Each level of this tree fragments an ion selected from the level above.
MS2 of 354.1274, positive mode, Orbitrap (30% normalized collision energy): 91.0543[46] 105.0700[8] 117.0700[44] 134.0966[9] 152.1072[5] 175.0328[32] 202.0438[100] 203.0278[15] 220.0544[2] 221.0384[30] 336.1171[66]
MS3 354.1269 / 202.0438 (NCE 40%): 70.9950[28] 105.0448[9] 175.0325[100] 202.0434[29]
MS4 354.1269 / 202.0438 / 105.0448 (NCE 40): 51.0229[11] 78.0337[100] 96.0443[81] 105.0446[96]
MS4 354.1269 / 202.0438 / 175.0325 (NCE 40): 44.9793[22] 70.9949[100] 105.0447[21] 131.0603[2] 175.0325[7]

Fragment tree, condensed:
C19H20N3O2S+, minus C9H12O2 gives C10H8N3S+, minus CHN gives C9H7N2S+
Which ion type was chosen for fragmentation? [M+H]+
MolecularFormula: C19H19N3O2S
Structure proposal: O=C(Cc1csc(-c2ccccn2)n1)NC(CO)Cc1ccccc1
